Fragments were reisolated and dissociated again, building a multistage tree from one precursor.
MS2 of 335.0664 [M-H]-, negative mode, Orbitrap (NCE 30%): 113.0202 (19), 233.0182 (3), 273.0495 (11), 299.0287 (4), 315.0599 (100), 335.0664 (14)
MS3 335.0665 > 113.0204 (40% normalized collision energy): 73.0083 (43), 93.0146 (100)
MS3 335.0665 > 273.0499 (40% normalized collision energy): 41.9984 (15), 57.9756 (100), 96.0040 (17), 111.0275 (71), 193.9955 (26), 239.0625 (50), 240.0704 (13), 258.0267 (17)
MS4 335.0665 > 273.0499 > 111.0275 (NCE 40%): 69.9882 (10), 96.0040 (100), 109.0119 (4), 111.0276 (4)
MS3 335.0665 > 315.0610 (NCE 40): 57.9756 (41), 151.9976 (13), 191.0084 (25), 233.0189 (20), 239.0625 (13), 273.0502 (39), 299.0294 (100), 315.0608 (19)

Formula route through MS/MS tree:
C16H13F2N2O2S- -(C10H10N2O2S)-> C6H3F2-
C16H13F2N2O2S- -(C2H3FO)-> C14H10FN2OS-
C16H13F2N2O2S- -(FH)-> C16H12FN2O2S-
1. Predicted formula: C16H14F2N2O2S
2. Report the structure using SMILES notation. CC1(C)CC(=O)c2sc(NC(=O)c3c(F)cccc3F)nc2C1
